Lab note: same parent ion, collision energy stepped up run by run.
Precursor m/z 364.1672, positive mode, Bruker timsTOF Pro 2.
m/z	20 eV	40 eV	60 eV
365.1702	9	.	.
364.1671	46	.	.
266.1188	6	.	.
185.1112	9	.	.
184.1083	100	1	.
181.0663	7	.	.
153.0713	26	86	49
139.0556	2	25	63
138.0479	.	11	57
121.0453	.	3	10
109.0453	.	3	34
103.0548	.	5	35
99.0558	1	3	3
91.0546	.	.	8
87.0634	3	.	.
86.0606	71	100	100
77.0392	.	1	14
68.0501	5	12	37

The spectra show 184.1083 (C8H14N3O2+) as the strongest signal at low energy, with 86.0606 (C4H8NO+) taking its place at high energy.
ADDUCT	[M+H]+
FRAGMENTS	184.1083 C8H14N3O2+; 153.0713 C9H10FO+; 139.0556 C8H8FO+; 121.0453 C8H6F+; 109.0453 C7H6F+; 103.0548 C8H7+; 86.0606 C4H8NO+; 68.0501 C4H6N+
FORMULA	C18H22FN3O4
SMILES	CCc1noc(C2CC(O)CN2C(=O)CCc2cccc(OC)c2F)n1
